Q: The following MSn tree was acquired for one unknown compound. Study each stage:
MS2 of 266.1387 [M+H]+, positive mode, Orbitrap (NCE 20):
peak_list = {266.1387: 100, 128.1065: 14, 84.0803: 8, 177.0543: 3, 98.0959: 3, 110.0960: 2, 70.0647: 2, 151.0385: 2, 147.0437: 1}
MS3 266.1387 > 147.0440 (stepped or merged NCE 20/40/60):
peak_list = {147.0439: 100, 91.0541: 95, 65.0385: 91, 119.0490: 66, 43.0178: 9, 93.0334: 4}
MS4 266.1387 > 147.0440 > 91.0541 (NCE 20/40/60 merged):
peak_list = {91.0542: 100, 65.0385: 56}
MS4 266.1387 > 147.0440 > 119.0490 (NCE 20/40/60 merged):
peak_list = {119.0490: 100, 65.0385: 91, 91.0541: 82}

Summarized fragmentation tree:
C14H20NO4+ -(C5H13NO2)-> C9H7O2+ -(C2O2)-> C7H7+
C14H20NO4+ -(C5H13NO2)-> C9H7O2+ -(CO)-> C8H7O+
1. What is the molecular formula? C14H19NO4
2. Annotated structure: c1c(OCC(O)CN2CCCC2)ccc2c1OCO2
